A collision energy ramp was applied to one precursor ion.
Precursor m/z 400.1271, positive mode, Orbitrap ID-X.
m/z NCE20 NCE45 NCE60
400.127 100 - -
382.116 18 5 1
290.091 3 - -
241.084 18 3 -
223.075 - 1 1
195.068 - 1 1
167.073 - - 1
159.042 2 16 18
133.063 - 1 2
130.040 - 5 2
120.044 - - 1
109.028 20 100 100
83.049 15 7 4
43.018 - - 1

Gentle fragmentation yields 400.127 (C21H17F3N3O2+) as the main ion, while stronger fragmentation makes 109.028 (C6H5O2+) the main ion.
Q: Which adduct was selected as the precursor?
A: [M+H]+
Q: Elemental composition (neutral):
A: C21H16F3N3O2
Q: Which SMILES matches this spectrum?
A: Cc1occc1C(=O)Nc1nn(Cc2ccc(C(F)(F)F)cc2)c2ccccc12
Q: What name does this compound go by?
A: NP-G2-044
